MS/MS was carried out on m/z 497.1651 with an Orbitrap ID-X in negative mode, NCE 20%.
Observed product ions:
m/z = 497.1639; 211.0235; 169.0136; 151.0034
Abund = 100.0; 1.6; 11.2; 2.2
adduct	[M-H]-
formula	C23H30O12
fragments	169.0136 C7H5O5-
np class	Shikimates and Phenylpropanoids > Phenolic acids (C6-C1) > Gallotannins
smiles	CC(C)(O)C1CC=C(C(=O)OCC2OC(Oc3c(O)cc(C(=O)O)cc3O)C(O)C(O)C2O)CC1
reported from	Eucalyptus globulus
